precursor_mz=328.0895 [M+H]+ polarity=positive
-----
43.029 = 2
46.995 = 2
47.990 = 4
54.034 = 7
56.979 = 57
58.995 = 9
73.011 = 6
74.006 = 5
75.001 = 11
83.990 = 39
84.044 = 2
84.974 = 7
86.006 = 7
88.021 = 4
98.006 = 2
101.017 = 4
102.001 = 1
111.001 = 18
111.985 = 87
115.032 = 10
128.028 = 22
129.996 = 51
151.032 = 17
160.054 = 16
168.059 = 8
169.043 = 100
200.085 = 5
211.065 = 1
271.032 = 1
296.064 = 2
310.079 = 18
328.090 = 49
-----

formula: C12H17N5O2S2
groups: amide, methoxy
smiles: COCCc1nsc(NC(C)CNC(=O)c2ccsn2)n1
instrument: Orbitrap ID-X, MSn scans merged into one pseudo-MS2
collision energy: stepped or merged NCE 20/30/40/60
